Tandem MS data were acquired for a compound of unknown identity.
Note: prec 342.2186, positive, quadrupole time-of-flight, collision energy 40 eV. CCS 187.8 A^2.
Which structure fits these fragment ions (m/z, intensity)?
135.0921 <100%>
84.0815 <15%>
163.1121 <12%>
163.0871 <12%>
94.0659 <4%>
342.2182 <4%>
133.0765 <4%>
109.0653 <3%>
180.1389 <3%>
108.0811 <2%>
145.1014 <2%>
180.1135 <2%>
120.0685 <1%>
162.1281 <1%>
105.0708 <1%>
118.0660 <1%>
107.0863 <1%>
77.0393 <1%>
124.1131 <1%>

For [M+H]+ the neutral molecule weighs 342.2186 - 1.0073 = 341.2113.
10 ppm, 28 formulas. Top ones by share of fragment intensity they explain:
C17H28FN3O3 -0.4 ppm, 85%
C13H27N9S +0.9 ppm, 66%
C20H27N3O2 +2.9 ppm, 85%
C17H31N3O2S -7.0 ppm, 85%
C13H24FN9O +7.4 ppm, 85%
Rather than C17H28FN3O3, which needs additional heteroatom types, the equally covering C20H27N3O2 is selected (+2.9 ppm, RDBE 9).
Given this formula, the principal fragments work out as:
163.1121 C11H15O+, loss of C9H13N3O
163.0871 C9H11N2O+, loss of C11H17NO
135.0921 C8H11N2+, loss of C12H17NO2
133.0765 C8H9N2+, loss of C12H19NO2
109.0653 C7H9O+, loss of C13H19N3O
94.0659 C6H8N+, loss of C14H20N2O2
84.0815 C5H10N+, loss of C15H18N2O2; tetrahydropyridinium (piperidine type)
Solution: 6-[2-(5-ethylfuran-2-yl)piperidine-1-carbonyl]-1-methyl-4,5,6,7-tetrahydro-1H-indazole (C20H27N3O2), SMILES CCc1ccc(C2CCCCN2C(=O)C2CCc3cnn(C)c3C2)o1.
